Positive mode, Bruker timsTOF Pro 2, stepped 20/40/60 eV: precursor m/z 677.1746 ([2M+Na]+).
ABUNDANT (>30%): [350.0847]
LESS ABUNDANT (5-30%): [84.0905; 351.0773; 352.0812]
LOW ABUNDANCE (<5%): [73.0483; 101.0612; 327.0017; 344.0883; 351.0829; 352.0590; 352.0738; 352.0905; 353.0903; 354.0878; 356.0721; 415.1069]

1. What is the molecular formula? C18H17NO3S
2. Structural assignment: O=C(O)c1ccc(C(=O)N(C2CC2)C2CCc3ccccc32)s1
